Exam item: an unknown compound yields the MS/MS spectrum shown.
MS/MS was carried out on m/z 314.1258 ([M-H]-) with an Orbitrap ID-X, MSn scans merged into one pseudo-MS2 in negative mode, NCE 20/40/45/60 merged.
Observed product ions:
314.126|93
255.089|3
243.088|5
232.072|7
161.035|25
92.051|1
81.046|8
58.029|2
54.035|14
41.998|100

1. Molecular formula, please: C15H17N5O3
2. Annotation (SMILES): Cn1nccc1C(=O)Nc1ccc(C(=O)NCCC(N)=O)cc1
3. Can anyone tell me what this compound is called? N-{4-[(2-carbamoylethyl)carbamoyl]phenyl}-1-methyl-1H-pyrazole-5-carboxamide
